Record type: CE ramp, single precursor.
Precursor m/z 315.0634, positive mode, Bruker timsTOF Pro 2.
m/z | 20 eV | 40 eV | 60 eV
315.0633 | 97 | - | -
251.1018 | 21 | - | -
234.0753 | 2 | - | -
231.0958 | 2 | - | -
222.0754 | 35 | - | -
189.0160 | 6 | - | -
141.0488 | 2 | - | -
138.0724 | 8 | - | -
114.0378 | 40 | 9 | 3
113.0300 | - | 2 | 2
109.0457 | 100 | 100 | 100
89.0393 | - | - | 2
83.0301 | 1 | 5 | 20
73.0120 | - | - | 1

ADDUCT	[M+H]+
FRAGMENTS	109.0457 C7H6F+
FORMULA	C13H15FN2O2S2
SMILES	Cc1cnc(CCNS(=O)(=O)Cc2ccccc2F)s1
